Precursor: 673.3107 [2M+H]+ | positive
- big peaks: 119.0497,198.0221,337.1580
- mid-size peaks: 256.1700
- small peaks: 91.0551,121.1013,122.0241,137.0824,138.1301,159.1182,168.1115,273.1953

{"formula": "C17H24N2O3S", "fragments": "337.1580 C17H25N2O3S+; 198.0221 C8H8NO3S+; 119.0497 C8H7O+", "diagnostic_ions": "91.0551 = benzyl/tropylium", "smiles": "O=S(N)(=O)Cc1cccc(C(=O)N2CCCC2C2CCCC2)c1", "instrument": "Bruker timsTOF Pro 2", "collision_energy": "60 eV", "ccs": "245.8"}
